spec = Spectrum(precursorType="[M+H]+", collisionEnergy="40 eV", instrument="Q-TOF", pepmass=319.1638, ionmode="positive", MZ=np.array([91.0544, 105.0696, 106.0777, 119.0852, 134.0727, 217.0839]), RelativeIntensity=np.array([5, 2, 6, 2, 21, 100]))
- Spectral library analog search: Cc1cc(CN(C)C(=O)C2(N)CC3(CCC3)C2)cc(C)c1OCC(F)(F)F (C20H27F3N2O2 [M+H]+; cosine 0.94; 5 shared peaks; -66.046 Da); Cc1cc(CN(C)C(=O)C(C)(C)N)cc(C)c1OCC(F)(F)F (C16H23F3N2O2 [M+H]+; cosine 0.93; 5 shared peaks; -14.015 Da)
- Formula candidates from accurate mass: C18H23FN2S (-0.2 ppm), C15H21F3N2O2 (+3.2 ppm), C10H22ClF3N6 (+5.9 ppm); 33 CHNOPSFCl formulas within 10 ppm
- Molecular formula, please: C15H21F3N2O2
- What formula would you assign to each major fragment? 217.0839 C11H12F3O+, 134.0727 C9H10O+, 106.0777 C8H10+, 91.0544 C7H7+
- Give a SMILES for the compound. c1c(CN(C)C(C)C(N)=O)cc(C)c(OCC(F)(F)F)c1C
